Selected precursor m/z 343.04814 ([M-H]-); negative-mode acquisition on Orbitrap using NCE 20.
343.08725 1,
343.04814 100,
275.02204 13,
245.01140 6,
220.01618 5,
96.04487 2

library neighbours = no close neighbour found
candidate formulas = C9H17ClN4O6S (-0.9 ppm), C15H15ClF2N2OS (-2.2 ppm), C17H13ClN2O4 (-2.8 ppm), C9H18FN4O3PS2 (+3.5 ppm), C12H15F3O6S (+3.7 ppm); 59 CHNOPSFCl formulas within 5 ppm
formula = C17H13ClN2O4
fragments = 275.02204 C13H8ClN2O3-, 245.01140 C12H6ClN2O2-, 220.01618 C11H7ClNO2-
groups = amide, benzene ring, furan, aryl chloride
smiles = c1(CNC(=O)c2cc(Cl)ccc2NC(=O)c2ccco2)ccco1
